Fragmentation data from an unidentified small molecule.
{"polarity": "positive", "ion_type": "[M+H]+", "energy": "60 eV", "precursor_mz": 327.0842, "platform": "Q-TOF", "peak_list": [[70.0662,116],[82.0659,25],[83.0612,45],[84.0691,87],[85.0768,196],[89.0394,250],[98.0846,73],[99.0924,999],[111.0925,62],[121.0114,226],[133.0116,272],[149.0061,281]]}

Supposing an [M+H]+ ion, M works out to 327.0842 - 1.0073 = 326.0769 Da.
Elemental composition C14H18N2O3S2 (+3.2 ppm, RDBE 7), picked from 83 formulas within 10 ppm.
Fragment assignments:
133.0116 C8H5S+, loss of C6H14N2O3S
111.0925 C6H11N2+, loss of C8H8O3S2
99.0924 C5H11N2+, loss of C9H8O3S2
98.0846 C5H10N2+, loss of C9H9O3S2
85.0768 C4H9N2+, loss of C10H10O3S2
84.0691 C4H8N2+, loss of C10H11O3S2
70.0662 C4H8N+, loss of C10H11NO3S2
Which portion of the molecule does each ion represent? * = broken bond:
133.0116 *c1csc2ccccc12
111.0925 *CC1CN(C)CCN1*
99.0924 *C1CN(C)CCN1*
98.0846 *C1CN(C)CCN1*
On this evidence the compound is [1-(1-benzothiophene-3-sulfonyl)-4-methylpiperazin-2-yl]methanol (C14H18N2O3S2), SMILES CN1CCN(S(=O)(=O)c2csc3ccccc23)C(CO)C1.
